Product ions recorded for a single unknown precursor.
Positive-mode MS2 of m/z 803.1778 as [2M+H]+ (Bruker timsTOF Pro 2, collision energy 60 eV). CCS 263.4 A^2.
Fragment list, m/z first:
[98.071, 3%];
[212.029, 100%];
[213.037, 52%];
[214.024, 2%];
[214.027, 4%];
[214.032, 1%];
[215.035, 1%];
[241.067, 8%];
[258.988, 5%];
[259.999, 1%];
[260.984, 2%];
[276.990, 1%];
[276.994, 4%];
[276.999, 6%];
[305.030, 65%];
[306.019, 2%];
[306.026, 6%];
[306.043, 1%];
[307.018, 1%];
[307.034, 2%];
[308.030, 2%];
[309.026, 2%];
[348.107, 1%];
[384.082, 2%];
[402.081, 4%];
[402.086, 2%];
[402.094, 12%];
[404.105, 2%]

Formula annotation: C19H19N3O3S2
Output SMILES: S(c1ccc(S(=O)(=O)CC)cc1)c1ccccc1C(=O)Nc1cnn(C)c1
